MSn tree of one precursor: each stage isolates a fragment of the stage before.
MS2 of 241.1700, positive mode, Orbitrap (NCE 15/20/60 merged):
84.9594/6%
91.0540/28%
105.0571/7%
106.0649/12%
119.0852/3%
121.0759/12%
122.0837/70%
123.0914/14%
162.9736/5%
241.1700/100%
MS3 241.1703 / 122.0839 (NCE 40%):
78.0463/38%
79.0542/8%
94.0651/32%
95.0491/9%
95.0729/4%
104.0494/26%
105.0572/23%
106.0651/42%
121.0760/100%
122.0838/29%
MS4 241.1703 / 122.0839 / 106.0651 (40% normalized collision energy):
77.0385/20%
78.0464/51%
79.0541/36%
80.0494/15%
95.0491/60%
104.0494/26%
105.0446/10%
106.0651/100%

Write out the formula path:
C16H21N2+, minus C9H11 gives C7H10N2+, minus H2N gives C7H8N+
ADDUCT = [M+H]+
FORMULA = C16H20N2
CLASS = Phenylpropylamines
SMILES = Cc1ccc(NCCCc2ccccc2)c(N)c1
NAME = JSH-23
